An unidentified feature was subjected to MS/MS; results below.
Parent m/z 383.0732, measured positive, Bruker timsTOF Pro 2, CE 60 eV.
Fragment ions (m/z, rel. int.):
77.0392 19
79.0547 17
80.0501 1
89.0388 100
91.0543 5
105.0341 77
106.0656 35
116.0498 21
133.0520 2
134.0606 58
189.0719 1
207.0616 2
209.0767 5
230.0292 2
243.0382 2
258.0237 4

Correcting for [M+H]+, the parent compound comes out at 383.0732 - 1.0073 = 382.0659 Da.
Accurate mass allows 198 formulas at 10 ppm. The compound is C18H17Cl2FN2O2 (+2.1 ppm, 10 rings plus double bonds).
Fragment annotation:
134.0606 C8H8NO+, loss of C10H10Cl2FNO
116.0498 C8H6N+, loss of C10H12Cl2FNO2
106.0656 C7H8N+, loss of C11H10Cl2FNO2
91.0543 C7H7+, loss of C11H11Cl2FN2O2; benzyl/tropylium
89.0388 C7H5+, loss of C11H13Cl2FN2O2
79.0547 C6H7+, loss of C12H11Cl2FN2O2
Assign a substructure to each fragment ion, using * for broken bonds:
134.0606 *C(=O)c1ccc(CN)cc1
106.0656 *c1ccc(CN)cc1
91.0543 *Cc1ccc(*)cc1
89.0388 *Cc1ccc(*)cc1
Structure: NCc1ccc(C(=O)N2CCOC(c3cc(F)c(Cl)cc3Cl)C2)cc1 (C18H17Cl2FN2O2).
